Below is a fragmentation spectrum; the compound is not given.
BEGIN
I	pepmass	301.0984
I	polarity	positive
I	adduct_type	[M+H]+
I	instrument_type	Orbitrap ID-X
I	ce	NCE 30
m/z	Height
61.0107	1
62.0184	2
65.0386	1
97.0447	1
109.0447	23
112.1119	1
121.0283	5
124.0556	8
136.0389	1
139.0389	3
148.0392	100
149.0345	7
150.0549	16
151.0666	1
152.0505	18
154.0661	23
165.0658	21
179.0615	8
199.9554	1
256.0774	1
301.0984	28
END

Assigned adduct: [M+H]+. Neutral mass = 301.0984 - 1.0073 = 300.0911 Da.
25 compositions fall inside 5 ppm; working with C16H13FN2O3 (+0.3 ppm; RDBE 11).
Fragment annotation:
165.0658 C8H9N2O2+, loss of C8H5FO
154.0661 C8H9FNO+, loss of C8H5NO2
152.0505 C8H7FNO+, loss of C8H7NO2
148.0392 C8H6NO2+, loss of C8H8FNO
109.0447 C7H6F+, loss of C9H8N2O3; fluorobenzyl
Structure: c1cc(F)ccc1CC(=O)NN=Cc1ccc2c(c1)OCO2 (C16H13FN2O3).
